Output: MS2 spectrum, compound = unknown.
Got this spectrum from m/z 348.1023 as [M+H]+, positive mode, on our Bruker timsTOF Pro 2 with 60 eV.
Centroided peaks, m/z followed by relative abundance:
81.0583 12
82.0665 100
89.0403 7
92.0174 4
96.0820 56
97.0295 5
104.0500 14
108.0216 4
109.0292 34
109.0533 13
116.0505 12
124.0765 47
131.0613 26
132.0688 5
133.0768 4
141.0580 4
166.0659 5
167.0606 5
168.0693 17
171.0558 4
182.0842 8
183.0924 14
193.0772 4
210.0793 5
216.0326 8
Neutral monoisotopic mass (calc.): 347.0940. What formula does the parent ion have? C16H18N3O4S+. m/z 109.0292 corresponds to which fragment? C6H5O2+. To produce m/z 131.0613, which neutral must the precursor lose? C8H11NO4S. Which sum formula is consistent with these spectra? C16H17N3O4S. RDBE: 10. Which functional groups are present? amide, sulfonamide, benzene ring, indole, furan. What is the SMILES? Cc1oc(S(=O)(=O)N(C)C)cc1C(=O)Nc1ccc2[nH]ccc2c1.
